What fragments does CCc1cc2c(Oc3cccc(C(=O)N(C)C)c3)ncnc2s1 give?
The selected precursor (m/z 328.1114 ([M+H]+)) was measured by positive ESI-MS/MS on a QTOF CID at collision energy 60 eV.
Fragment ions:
> 30 %: 72.045	211.033	239.027	240.035
5–30 %: 75.023	185.030	212.039	221.072
CCS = 179.7
